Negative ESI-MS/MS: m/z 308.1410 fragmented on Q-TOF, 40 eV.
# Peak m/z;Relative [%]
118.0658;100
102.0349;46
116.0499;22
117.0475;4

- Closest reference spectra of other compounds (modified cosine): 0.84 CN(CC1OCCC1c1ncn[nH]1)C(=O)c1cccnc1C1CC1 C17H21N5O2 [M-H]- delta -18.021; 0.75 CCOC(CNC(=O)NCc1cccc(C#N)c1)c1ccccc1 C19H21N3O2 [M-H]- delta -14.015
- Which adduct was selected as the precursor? [M-H]-
- Chemical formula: C18H19N3O2
- Which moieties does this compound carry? methoxy; nitrile; urea; benzene ring
- Resolved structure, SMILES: COC(CNC(=O)NCc1ccc(C#N)cc1)c1ccccc1
